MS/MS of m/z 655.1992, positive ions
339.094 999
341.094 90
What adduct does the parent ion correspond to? [2M+Na]+. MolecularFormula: C17H17FN2OS. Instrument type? Bruker timsTOF Pro 2. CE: stepped 20/40/60 eV. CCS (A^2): 246.8.
